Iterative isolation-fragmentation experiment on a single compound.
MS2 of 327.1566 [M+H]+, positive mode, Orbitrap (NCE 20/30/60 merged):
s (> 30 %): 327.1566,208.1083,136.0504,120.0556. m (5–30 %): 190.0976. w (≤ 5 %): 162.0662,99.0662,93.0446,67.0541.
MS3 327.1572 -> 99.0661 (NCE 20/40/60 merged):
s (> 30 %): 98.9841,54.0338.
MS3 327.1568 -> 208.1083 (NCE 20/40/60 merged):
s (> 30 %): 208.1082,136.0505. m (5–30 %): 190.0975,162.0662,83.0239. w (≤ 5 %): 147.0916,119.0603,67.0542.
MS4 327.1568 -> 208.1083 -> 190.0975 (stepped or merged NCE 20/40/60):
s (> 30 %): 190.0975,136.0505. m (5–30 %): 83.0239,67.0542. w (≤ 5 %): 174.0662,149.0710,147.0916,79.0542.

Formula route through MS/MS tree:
C16H19N6O2+ -(C6H5N3)-> C10H14N3O2+ -(H2O)-> C10H12N3O+
{"formula": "C16H18N6O2", "smiles": "Cn1nc(C2CCCOC2)cc1NC(=O)c1nccn2ccnc12"}
